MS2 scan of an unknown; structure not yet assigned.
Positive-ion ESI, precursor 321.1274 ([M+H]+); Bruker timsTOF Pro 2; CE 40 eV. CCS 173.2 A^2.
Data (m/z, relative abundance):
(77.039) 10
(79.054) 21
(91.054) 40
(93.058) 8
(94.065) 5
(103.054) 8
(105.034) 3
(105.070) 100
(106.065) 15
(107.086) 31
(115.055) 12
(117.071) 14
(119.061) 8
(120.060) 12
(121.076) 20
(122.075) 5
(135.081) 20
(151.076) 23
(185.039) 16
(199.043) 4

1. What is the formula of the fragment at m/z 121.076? C7H9N2+
2. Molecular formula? C16H20N2O3S
3. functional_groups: methoxy, sulfonamide, benzene ring, pyridine
4. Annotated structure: COc1ccc(S(=O)(=O)NCCc2ccccn2)c(C)c1C
